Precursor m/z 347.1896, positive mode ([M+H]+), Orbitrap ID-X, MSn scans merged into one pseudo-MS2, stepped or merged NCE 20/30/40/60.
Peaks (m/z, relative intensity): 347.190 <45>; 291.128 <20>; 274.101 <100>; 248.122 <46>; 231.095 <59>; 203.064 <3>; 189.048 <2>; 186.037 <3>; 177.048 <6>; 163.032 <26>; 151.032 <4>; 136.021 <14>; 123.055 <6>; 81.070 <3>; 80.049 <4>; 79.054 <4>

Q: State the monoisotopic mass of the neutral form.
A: 346.1827
Q: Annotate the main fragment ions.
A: 291.128 C14H19N4OS+, 274.101 C14H16N3OS+, 248.122 C13H18N3S+, 231.095 C13H15N2S+, 177.048 C9H9N2S+, 163.032 C8H7N2S+, 136.021 C7H6NS+, 79.054 C6H7+
Q: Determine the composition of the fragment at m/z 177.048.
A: C9H9N2S+
Q: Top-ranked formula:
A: C18H26N4OS
Q: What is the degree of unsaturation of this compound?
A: 8
Q: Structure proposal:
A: c1ccc2nc(N3CCC(CNC(=O)NC(C)(C)C)CC3)sc2c1
